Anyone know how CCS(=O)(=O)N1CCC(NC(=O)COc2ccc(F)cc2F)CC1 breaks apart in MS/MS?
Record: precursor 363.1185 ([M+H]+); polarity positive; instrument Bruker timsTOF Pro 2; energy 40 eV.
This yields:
TALL, 30-100%: 84.081 [C5H10N+],122.027 [C3H8NO2S+]
MEDIUM, 5-30%: 82.066 [C5H8N+],83.073 [C5H9N+],112.112,143.031 [C7H5F2O+],148.043 [C5H10NO2S+],176.075 [C7H14NO2S+]
CCS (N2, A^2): 178.5
